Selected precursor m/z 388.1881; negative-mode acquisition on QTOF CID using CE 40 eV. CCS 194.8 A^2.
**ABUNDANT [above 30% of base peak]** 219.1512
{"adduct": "[M+HCOO]-", "neutral_mass": "343.1896", "formula": "C19H25N3O3", "fragments": "219.1512 C13H19N2O-", "smiles": "Cc1ccccc1C(C)(C)CNC(=O)CNC(=O)NCc1ccco1"}
